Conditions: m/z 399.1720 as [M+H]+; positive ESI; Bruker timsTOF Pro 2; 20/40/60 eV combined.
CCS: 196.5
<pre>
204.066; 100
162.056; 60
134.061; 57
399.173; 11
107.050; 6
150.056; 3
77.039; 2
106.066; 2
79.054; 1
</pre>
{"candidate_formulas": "C22H23FN2O4 (+1.4 ppm), C15H28F2N4O2S2 (+6.4 ppm), C16H32Cl2N4OS (-6.7 ppm), C27H23FO2 (-8.8 ppm); 118 CHNOPSFCl formulas within 10 ppm", "formula": "C22H23FN2O4", "smiles": "c1c(F)cccc1N(C(=O)CCN1C(=O)COc2ccccc21)C1CCOCC1"}
